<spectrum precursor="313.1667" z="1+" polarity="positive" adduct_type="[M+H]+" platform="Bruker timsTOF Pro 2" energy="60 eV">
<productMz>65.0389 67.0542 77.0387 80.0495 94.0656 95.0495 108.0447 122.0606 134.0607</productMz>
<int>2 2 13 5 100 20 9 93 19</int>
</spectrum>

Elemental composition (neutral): C17H20N4O2
Which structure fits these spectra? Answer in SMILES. CCOc1ccccc1N(C)Cc1cc(-c2cnn(C)c2)no1
Any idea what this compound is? 2-ethoxy-N-methyl-N-{[3-(1-methyl-1H-pyrazol-4-yl)-1,2-oxazol-5-yl]methyl}aniline
